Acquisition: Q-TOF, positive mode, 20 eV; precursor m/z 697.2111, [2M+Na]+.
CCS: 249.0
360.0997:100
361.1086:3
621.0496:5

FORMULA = C15H17ClFN5O
